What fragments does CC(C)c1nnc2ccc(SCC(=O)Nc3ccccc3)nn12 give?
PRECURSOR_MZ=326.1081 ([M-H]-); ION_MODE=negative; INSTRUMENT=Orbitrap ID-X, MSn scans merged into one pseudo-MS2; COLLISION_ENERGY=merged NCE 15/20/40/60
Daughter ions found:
161.0824 (100, C8H9N4-), 252.1240 (76), 145.0513 (33, C7H5N4-), 207.0696 (30, C9H11N4S-), 193.0540 (23, C8H9N4S-), 180.0558 (16), 146.0591 (15, C7H6N4-), 181.0636 (14), 89.0142 (11), 326.1059 (11, C16H16N5OS-), 191.0388 (10, C8H7N4S-), 64.0190 (10), 121.9938 (9), 91.0297 (9), 57.9753 (9, CNS-), 78.0220 (8), 50.0033 (5), 176.0931 (5), 236.0928 (4), 192.0466 (4)
